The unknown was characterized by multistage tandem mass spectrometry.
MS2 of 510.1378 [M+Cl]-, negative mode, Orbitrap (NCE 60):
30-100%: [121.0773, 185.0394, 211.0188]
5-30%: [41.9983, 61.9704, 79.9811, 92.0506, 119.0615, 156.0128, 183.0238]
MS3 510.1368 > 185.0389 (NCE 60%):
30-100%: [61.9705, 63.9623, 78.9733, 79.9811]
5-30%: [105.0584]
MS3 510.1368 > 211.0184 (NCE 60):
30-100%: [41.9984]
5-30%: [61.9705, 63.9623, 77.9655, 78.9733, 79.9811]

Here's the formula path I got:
C25H25ClN5O3S- -(C18H16ClN3O)-> C7H9N2O2S-
C25H25ClN5O3S- -(C17H18ClN3)-> C8H7N2O3S-
FORMULA: C25H25N5O3S
SMILES: NS(=O)(=O)c1cccc(CNC(=O)NCc2cn(Cc3ccccc3)nc2-c2ccccc2)c1
